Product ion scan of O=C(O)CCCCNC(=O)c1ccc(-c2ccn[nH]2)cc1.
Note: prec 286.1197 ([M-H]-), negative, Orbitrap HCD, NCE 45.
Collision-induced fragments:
Ion m/z;Relative intensity
41.998;142
143.061;999
186.066;83
187.050;35
212.082;98
242.129;32
